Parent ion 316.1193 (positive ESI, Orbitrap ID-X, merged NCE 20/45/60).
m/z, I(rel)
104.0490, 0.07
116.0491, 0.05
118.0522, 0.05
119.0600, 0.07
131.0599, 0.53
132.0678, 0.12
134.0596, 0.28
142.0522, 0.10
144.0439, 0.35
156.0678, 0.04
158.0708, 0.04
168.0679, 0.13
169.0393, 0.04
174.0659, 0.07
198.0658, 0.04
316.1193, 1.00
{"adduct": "[M+H]+", "neutral_mass": "315.1120", "precursor_ion": "C18H14N5O+", "fragments": "198.0658 C11H8N3O+, 169.0393 C10H5N2O+, 158.0708 C9H8N3+, 132.0678 C8H8N2+, 131.0599 C8H7N2+, 119.0600 C7H7N2+, 118.0522 C7H6N2+, 116.0491 C8H6N+", "formula": "C18H13N5O", "rdbe": "15", "groups": "benzene ring; indole; imidazole", "smiles": "c1cc(-c2nc(Cn3cnc4ccccc43)no2)c2[nH]ccc2c1"}
